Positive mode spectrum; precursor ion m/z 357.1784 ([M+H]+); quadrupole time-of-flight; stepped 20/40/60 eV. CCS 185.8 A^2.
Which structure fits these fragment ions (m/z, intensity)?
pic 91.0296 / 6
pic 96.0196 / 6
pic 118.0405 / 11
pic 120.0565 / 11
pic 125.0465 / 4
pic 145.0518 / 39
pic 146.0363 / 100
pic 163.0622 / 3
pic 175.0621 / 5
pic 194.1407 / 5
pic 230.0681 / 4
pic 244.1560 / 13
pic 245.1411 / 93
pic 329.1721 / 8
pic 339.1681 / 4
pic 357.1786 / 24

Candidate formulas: C16H20N8O2 (+0.6 ppm), C19H27F2O2P (-1.5 ppm), C13H21FN8O3 (-2.6 ppm), C18H29ClN2OS (+6.2 ppm); 56 CHNOPSFCl formulas within 10 ppm. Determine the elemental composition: C16H20N8O2. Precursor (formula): C16H21N8O2+. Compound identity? N-{3,3-dimethyl-1-[(1H-1,2,3-triazol-4-yl)formamido]butan-2-yl}imidazo[1,2-b]pyridazine-3-carboxamide. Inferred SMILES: CC(C)(C)C(CNC(=O)c1c[nH]nn1)NC(=O)c1cnc2cccnn12.
